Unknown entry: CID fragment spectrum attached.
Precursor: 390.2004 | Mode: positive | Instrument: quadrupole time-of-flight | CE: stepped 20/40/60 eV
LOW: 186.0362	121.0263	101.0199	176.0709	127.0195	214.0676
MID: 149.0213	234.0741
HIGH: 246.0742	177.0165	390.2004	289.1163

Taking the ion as [M+H]+, the neutral mass is 390.2004 - 1.0073 = 389.1931 Da.
Accurate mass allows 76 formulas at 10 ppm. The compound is C18H26F3N3O3 (+1.3 ppm, 6 rings plus double bonds).
MS2 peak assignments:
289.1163 C13H16F3N2O2+, loss of C5H11NO
246.0742 C11H11F3NO2+, loss of C7H16N2O
234.0741 C10H11F3NO2+, loss of C8H16N2O
186.0362 C8H6F2NO2+, loss of C10H21FN2O
177.0165 C7H4F3O2+, loss of C11H23N3O
149.0213 C6H4F3O+, loss of C12H23N3O2
Likely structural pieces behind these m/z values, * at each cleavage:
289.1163 *CN1CCCN(C(=O)c2cc(C)oc2C(F)(F)F)CC1
177.0165 *C(=O)c1cc(C)oc1C(F)(F)F
149.0213 *c1cc(C)oc1C(F)(F)F
The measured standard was N,N-diethyl-2-{4-[5-methyl-2-(trifluoromethyl)furan-3-carbonyl]-1,4-diazepan-1-yl}acetamide (C18H26F3N3O3), SMILES CCN(CC)C(=O)CN1CCCN(C(=O)c2cc(C)oc2C(F)(F)F)CC1.
